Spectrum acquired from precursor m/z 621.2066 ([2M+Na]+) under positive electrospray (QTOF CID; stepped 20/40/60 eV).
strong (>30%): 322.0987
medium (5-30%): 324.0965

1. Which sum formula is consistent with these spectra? C16H17N3OS
2. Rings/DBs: 10
